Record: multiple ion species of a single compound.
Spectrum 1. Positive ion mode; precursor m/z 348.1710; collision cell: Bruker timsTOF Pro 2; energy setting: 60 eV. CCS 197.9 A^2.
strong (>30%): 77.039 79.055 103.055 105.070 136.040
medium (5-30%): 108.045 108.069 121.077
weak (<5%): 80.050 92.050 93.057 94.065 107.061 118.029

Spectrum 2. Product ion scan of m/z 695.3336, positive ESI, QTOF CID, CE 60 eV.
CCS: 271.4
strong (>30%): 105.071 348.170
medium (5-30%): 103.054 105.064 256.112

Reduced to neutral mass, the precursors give 347.1637 from 348.1710 as [M+H]+; 347.1632 from 695.3336 as [2M+H]+.
FORMULA	C21H21N3O2
FRAGMENTS	from the [M+H]+ precursor, 136.040 C7H6NO2+, 105.070 C8H9+, 103.055 C8H7+, 79.055 C6H7+, 77.039 C6H5+
SMILES	Cc1cc(=O)[nH]cc1C(=O)Nc1ccc(NCCc2ccccc2)cc1
NAME	4-methyl-6-oxo-N-{4-[(2-phenylethyl)amino]phenyl}-1,6-dihydropyridine-3-carboxamide
